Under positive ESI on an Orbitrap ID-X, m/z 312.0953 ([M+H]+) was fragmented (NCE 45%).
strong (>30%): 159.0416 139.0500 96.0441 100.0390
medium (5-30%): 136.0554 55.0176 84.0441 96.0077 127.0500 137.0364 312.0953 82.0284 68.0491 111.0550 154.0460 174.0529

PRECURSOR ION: C14H13F3N3O2+
FORMULA: C14H12F3N3O2
RDBE: 9
SMILES: c1nc(OC)ncc1C(=O)NCc1ccccc1C(F)(F)F
NAME: 2-METHOXY-N-{[2-(TRIFLUOROMETHYL)PHENYL]METHYL}PYRIMIDINE-5-CARBOXAMIDE
